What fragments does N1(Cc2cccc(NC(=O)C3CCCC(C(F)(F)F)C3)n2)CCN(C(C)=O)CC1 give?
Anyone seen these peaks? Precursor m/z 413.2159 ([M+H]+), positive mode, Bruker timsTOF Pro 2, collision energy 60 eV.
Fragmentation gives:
above 30% of base peak: 107.061; 131.067; 111.061; 193.145; 150.103; 80.050; 151.073; 112.076
5-30%: 95.061; 99.092; 109.077; 109.045; 84.068; 92.050; 257.126; 285.122
